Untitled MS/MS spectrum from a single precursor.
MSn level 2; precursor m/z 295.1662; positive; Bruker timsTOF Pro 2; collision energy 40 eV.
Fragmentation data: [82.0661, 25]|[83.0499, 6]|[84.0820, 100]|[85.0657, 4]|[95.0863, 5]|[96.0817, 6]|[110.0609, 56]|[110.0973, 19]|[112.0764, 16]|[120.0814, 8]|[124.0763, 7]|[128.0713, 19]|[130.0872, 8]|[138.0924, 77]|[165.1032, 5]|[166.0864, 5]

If [M+H]+ is correct, the neutral compound is 295.1662 - 1.0073 = 294.1589 Da.
There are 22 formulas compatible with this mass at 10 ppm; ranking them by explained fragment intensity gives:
C15H22N2O4 +3.3 ppm, 100%
C8H19FN8O3 +8.5 ppm, 98%
C9H23N6O3P +6.8 ppm, 97%
C8H22N8O2S +1.0 ppm, 95%
C10H20F2N6O2 -9.0 ppm, 95%
Tied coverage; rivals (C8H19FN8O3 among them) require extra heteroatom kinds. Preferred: C15H22N2O4, +3.3 ppm, RDBE 6.
Assign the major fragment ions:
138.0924 C8H12NO+, loss of C7H11NO3
128.0713 C6H10NO2+, loss of C9H13NO2
112.0764 C6H10NO+, loss of C9H13NO3
110.0973 C7H12N+, loss of C8H11NO4
110.0609 C6H8NO+, loss of C9H15NO3
84.0820 C5H10N+, loss of C10H13NO4
82.0661 C5H8N+, loss of C10H15NO4
The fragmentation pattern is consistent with CCc1noc(CC)c1CC(=O)N1CCC(C)(C(=O)O)C1, formula C15H22N2O4.
